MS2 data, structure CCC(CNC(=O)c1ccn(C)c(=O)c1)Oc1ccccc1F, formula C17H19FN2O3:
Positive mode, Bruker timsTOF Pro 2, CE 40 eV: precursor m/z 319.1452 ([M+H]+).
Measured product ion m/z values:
80.050 : 0.169 [C5H6N+]; 108.045 : 0.228; 109.053 : 0.398 [C6H7NO+]; 136.040 : 0.586; 136.076 : 1.000 [C8H10NO+]; 150.092 : 0.097 [C9H12NO+]; 151.100 : 0.237; 153.066 : 0.403; 193.098 : 0.127; 207.114 : 0.275
Ion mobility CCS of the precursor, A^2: 176.8
